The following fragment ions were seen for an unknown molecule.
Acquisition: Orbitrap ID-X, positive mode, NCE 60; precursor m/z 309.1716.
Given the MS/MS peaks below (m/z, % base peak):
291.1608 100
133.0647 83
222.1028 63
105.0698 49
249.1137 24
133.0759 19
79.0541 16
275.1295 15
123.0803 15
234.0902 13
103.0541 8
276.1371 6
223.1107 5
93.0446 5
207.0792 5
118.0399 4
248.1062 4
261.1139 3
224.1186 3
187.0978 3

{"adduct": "[M+H]+", "neutral_mass": "308.1637", "precursor_ion": "C18H21N4O+", "fragments": "291.1608 C18H19N4+; 133.0647 C9H9O+; 105.0698 C8H9+", "neutral_losses": "H2O (water) to 291.1608", "formula": "C18H20N4O", "rdbe": "11", "groups": "amide, benzene ring, pyridine", "smiles": "Cc1ccc(C(=O)Nc2cccn3nc(C(C)C)nc23)cc1C", "name": "3,4-DIMETHYL-N-[2-(PROPAN-2-YL)-[1,2,4]TRIAZOLO[1,5-A]PYRIDIN-8-YL]BENZAMIDE"}
